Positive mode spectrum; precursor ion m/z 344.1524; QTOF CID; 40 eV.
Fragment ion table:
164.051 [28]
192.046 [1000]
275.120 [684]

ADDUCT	[M+H]+
CANDIDATE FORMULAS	C17H18FN5O2 (+2.0 ppm), C17H21N5OS (-4.5 ppm), C14H22FN5O2S (-7.9 ppm), C17H23F2NO2S (+9.8 ppm); 51 CHNOPSFCl formulas within 10 ppm
FORMULA	C17H18FN5O2
FRAGMENTS	275.120 C15H16FN2O2+, 192.046 C10H7FNO2+
SMILES	C(=O)(c1cc2c(cc1F)NC(=O)CC2)N1CCCC1Cn1ccnn1
